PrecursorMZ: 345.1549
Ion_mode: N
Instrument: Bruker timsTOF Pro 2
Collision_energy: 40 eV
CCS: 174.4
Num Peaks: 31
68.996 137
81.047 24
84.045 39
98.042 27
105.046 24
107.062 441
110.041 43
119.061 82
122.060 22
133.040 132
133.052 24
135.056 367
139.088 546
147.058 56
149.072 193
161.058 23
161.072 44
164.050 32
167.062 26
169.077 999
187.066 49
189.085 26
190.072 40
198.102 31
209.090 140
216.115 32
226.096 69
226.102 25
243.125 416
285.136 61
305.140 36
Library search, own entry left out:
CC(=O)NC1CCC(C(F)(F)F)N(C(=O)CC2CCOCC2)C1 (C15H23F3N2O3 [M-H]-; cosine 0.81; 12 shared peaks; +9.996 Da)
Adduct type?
[M-H]-
Neutral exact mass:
346.1617
What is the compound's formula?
C15H21F3N4O2
Annotated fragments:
243.125 C13H15N4O-; 139.088 C7H11N2O-; 135.056 C7H7N2O-
What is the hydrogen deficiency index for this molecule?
6
Any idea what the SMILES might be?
CC(=O)NC1CCC(C(F)(F)F)N(C(=O)CCc2ccnn2C)C1
